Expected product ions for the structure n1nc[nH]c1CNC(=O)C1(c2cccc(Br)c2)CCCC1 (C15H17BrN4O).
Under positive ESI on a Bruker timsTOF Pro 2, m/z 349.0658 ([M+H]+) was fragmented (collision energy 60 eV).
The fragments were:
```text
peak 89.0392 / 42
peak 90.0467 / 97
peak 129.0704 / 76
peak 143.0858 / 24
peak 144.0936 / 26
peak 168.9650 / 999
```
